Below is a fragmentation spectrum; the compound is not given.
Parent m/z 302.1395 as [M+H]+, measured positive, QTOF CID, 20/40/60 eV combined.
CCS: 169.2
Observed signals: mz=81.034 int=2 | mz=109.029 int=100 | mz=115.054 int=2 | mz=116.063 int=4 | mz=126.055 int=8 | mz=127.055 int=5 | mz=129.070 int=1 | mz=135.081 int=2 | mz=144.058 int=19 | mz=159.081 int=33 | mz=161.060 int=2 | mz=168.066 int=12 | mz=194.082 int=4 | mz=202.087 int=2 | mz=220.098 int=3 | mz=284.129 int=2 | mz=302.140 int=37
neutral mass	301.1314
precursor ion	C17H20NO4+
formula	C17H19NO4
smiles	COc1cccc(C2CC(O)CN2C(=O)c2occc2C)c1
name	5-(3-methoxyphenyl)-1-(3-methylfuran-2-carbonyl)pyrrolidin-3-ol
